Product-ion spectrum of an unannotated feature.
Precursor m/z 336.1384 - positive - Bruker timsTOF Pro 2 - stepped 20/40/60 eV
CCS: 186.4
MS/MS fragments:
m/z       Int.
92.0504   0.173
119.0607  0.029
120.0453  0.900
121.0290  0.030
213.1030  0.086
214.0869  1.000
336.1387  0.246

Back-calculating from [M+H]+, 336.1384 - 1.0073 yields a neutral mass of 335.1311 Da.
Mass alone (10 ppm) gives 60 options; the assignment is C16H21N3O3S, error +2.3 ppm, RDBE 8.
Identify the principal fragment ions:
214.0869 C13H12NO2+, loss of C3H10N2OS
120.0453 C7H6NO+, loss of C9H16N2O2S
92.0504 C6H6N+, loss of C10H16N2O3S
Likely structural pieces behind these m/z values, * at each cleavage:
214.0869 *C(=O)c1ccc(NC(=O)CCCC#C)cc1
92.0504 *Nc1ccc(*)cc1
All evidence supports C16H21N3O3S with the connectivity C#CCCCC(=O)Nc1ccc(C(=O)N=S(C)(=O)N(C)C)cc1.
